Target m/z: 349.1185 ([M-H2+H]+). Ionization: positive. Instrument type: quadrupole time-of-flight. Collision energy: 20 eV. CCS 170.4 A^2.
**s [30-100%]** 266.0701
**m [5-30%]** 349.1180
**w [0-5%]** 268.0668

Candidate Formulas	C9H23FN4O7S (-0.8 ppm), C15H19ClN6O2 (+3.1 ppm), C8H21F3N8S2 (-4.0 ppm), C16H24ClFO5 (-7.9 ppm); 88 CHNOPSFCl formulas within 10 ppm
Formula	C15H19ClN6O2
Smiles	Cc1nnc2n1CC(C(=O)NCCOc1cncc(Cl)c1)N(C)C2
